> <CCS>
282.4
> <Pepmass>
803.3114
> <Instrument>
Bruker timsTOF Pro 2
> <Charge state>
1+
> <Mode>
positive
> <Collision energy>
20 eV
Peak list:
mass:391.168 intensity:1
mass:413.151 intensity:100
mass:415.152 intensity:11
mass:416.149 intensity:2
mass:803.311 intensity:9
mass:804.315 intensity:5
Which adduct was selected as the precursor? [2M+Na]+. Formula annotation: C20H26N2O4S.
